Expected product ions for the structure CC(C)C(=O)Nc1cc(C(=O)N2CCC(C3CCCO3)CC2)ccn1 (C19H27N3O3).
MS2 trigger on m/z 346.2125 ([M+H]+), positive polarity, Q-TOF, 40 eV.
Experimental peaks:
276.1712 100
191.0821 38
121.0397 29
328.2019 15
346.2124 11
150.0668 11
106.0291 10
163.0872 6
Collision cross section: 196.2
